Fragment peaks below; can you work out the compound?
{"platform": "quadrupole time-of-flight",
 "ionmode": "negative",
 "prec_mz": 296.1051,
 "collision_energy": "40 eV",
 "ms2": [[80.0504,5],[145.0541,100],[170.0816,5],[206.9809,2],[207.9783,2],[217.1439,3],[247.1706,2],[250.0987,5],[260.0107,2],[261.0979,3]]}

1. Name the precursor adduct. [M-H]-
2. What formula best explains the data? C15H20ClNO3
3. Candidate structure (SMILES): CC(C)(C)CC(NC(=O)c1cccc(C)c1Cl)C(=O)O
